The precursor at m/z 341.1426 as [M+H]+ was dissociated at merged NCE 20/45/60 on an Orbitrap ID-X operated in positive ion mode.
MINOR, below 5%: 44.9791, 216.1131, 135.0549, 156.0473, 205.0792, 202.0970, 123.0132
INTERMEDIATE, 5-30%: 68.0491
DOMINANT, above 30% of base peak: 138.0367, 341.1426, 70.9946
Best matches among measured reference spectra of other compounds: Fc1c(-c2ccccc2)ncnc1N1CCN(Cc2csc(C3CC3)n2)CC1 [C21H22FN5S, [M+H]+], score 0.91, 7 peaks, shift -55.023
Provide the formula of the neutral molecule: C18H20N4OS
Note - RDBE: 11
In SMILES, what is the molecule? c1ccc2oc(N3CCN(Cc4csc(C5CC5)n4)CC3)nc2c1
